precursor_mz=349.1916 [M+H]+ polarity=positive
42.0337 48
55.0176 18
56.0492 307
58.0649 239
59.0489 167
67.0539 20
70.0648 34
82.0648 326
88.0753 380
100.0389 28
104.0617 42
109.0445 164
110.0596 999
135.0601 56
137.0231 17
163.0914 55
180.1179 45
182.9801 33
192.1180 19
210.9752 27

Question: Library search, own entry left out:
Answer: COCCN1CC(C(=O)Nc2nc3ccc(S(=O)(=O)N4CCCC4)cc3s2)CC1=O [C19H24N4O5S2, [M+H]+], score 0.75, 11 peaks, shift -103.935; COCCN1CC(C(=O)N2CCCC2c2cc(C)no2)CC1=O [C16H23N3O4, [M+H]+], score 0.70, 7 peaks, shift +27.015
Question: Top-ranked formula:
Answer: C19H25FN2O3
Question: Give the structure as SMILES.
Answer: COCCN1CC(C(=O)N2CCCC2Cc2cccc(F)c2)CC1=O
Question: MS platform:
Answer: Orbitrap ID-X
Question: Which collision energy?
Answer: 60% (normalized)
